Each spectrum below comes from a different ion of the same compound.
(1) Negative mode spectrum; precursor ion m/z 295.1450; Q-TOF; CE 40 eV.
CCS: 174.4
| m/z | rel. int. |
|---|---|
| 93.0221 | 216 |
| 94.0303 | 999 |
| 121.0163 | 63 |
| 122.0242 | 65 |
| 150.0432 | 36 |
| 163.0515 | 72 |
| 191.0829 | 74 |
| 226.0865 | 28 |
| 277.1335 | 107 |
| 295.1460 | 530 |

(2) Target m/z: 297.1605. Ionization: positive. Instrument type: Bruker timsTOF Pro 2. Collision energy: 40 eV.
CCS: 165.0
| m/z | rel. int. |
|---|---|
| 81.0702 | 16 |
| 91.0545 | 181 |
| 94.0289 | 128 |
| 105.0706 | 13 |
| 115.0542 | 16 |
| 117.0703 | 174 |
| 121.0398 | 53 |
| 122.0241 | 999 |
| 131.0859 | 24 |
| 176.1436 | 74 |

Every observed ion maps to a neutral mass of 296.1523 from 295.1450 as [M-H]-; 296.1532 from 297.1605 as [M+H]+.
What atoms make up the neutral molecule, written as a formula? C18H20N2O2
Top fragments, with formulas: from the [M+H]+ precursor, 176.1436 C12H18N+, 122.0241 C6H4NO2+, 117.0703 C9H9+, 94.0289 C5H4NO+, 91.0545 C7H7+
Inferred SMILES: O=C(c1cccnc1O)N1CCCC1CCc1ccccc1
